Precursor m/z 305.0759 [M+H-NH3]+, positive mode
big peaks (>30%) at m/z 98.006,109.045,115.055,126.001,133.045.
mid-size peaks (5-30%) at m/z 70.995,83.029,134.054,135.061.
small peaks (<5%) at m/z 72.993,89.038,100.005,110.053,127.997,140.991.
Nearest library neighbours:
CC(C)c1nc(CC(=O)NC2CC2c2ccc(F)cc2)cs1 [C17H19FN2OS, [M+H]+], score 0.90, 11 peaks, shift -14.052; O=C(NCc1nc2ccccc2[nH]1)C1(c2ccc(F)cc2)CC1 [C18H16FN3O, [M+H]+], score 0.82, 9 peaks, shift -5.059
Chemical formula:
C15H16FN3O2S
Top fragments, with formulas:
133.045 C9H6F+; 126.001 C5H4NOS+; 115.055 C9H7+; 109.045 C7H6F+; 98.006 C4H4NS+
What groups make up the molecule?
amide, benzene ring, thiazole, aryl fluoride
SMILES:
Cc1ncsc1C(=O)NCC(Cc1ccc(F)cc1)C(N)=O
Instrument:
Bruker timsTOF Pro 2
Energy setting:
60 eV
Collision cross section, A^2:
161.1
